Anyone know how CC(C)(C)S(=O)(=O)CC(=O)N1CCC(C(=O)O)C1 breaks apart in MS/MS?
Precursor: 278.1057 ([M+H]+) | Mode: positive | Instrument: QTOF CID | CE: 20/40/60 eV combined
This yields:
70.065 = 17 | 98.060 = 26 | 112.076 = 26 | 140.071 = 100 | 142.050 = 13 | 157.074 = 12 | 158.081 = 53 | 222.043 = 26
Collision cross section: 160.0
